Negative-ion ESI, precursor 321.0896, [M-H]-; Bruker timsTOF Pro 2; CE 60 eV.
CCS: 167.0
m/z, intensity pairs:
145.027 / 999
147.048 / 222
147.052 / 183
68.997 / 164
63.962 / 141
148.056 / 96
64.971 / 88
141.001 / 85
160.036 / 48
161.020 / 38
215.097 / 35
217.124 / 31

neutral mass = 322.0963
precursor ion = C13H16F3N2O2S-
fragments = 147.048 C6H11O2S-, 145.027 C7H4F3-, 68.997 CF3-
formula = C13H17F3N2O2S
rdbe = 5
groups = secondary amine, sulfonamide, benzene ring, pyrrolidine, trifluoromethyl
smiles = O=S(=O)(NCCC1CCNC1)c1ccccc1C(F)(F)F
